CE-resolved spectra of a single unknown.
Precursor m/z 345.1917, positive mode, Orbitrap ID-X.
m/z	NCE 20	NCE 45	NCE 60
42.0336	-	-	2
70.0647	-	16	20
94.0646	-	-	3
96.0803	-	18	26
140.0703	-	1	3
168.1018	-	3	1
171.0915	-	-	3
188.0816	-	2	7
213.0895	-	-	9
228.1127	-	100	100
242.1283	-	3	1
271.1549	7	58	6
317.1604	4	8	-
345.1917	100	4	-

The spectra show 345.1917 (C18H25N4O3+) as the strongest signal at low energy, with 228.1127 (C13H14N3O+) taking its place at high energy.
{"adduct": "[M+H]+", "fragments": "271.1549 C15H19N4O+, 228.1127 C13H14N3O+, 96.0803 C6H10N+, 70.0647 C4H8N+", "formula": "C18H24N4O3", "smiles": "CCOC(=O)CN1CCC(c2nn(C)c(=O)n2-c2ccccc2)CC1"}
